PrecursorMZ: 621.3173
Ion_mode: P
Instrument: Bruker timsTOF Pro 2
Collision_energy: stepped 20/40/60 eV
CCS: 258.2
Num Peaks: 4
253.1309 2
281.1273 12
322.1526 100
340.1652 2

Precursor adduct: [2M+Na]+
Formula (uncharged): C17H21N3O2
Q: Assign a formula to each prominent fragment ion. 322.1526 C17H21N3NaO2+, 281.1273 C17H17N2O2+
Hydrogen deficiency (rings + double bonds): 9
Which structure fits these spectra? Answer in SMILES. Cc1ccccc1CC1CN(C(=O)Nc2c(C)noc2C)C1
